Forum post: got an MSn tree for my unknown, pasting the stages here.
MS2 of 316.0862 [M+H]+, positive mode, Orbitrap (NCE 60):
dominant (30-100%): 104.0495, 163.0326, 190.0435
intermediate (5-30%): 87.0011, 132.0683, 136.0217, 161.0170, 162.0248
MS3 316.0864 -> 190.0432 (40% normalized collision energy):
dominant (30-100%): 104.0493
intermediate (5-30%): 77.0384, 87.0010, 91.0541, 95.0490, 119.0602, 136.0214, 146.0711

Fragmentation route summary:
C14H14N5O2S+ -(C5H6N2O2)-> C9H8N3S+
Formula: C14H13N5O2S
Smiles: Cc1cc(NC(=O)CSc2ncnn2-c2ccccc2)no1
